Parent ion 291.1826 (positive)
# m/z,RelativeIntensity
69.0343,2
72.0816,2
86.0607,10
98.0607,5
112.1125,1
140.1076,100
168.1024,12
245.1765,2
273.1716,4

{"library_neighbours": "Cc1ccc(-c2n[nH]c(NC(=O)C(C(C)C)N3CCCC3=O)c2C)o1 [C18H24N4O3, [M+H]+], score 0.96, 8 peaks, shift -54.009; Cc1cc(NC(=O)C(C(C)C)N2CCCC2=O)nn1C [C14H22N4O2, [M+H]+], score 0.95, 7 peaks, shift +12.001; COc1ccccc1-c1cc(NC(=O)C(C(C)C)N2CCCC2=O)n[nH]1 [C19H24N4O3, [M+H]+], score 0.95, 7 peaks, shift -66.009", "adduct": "[M+H]+", "formula": "C15H22N4O2", "groups": "amide, lactam, pyrazole", "smiles": "CC(C)C(C(=O)Nc1cc(C2CC2)n[nH]1)N1CCCC1=O", "instrument": "Bruker timsTOF Pro 2", "collision_energy": "stepped 20/40/60 eV", "ccs": "174.1"}
